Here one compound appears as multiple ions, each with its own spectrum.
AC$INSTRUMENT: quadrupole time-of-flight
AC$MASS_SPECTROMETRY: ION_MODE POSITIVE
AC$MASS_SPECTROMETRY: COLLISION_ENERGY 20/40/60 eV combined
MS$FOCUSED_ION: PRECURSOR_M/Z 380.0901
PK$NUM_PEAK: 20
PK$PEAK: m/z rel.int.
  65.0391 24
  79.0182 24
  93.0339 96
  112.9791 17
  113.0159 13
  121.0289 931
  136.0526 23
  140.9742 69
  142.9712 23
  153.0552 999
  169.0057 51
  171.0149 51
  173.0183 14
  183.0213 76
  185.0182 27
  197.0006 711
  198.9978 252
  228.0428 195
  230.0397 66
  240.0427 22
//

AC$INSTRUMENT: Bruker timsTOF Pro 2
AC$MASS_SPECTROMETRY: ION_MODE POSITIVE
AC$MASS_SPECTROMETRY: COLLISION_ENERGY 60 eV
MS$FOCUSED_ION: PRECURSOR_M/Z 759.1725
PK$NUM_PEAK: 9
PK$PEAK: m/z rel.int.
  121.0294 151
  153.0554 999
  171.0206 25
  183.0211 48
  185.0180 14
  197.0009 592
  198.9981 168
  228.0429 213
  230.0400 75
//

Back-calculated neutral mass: 379.0828 from 380.0901 as [M+H]+, 379.0826 from 759.1725 as [2M+H]+.
Provide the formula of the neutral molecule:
C18H18ClNO6
Major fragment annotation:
from the [2M+H]+ precursor, 228.0429 C10H11ClNO3+; 197.0009 C9H6ClO3+; 183.0211 C9H8ClO2+; 153.0554 C8H9O3+; 121.0294 C7H5O2+
Structure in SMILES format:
COC(=O)c1cc(CN(C)C(=O)c2cc(Cl)c3c(c2)OCCO3)oc1C
